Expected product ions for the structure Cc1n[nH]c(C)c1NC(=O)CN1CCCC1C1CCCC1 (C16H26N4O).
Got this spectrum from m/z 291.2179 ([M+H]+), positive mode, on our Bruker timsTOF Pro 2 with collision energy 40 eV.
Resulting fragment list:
strong (>30%): 81.070 [C6H9+] 84.081 [C5H10N+] 95.061 [C5H7N2+] 112.087 [C5H10N3+] 124.088 [C6H10N3+] 152.144 [C10H18N+]
medium (5-30%): 70.066 [C4H8N+] 79.055 [C6H7+] 93.070 [C7H9+] 95.086 [C7H11+] 121.102 [C9H13+] 138.067 [C6H8N3O+] 181.109 [C8H13N4O+]
weak (<5%): 77.039 [C6H5+] 140.083 [C6H10N3O+]
